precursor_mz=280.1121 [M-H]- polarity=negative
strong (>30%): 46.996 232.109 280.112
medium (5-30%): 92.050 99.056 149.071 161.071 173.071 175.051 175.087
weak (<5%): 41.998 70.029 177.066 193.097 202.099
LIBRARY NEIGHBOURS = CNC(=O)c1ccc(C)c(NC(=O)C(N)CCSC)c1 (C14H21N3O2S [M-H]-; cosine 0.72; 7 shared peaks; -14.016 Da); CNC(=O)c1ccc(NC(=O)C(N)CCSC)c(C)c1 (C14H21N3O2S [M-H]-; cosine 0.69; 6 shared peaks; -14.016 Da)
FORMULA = C13H19N3O2S
FRAGMENTS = 232.109 C12H14N3O2-; 175.051 C9H7N2O2-; 173.071 C10H9N2O-; 161.071 C9H9N2O-; 149.071 C8H9N2O-; 99.056 C4H7N2O-; 92.050 C6H6N-; 46.996 CH3S-
SMILES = CNC(=O)c1cccc(NC(=O)C(N)CCSC)c1
INSTRUMENT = Orbitrap ID-X
COLLISION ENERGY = stepped or merged NCE 20/30/60
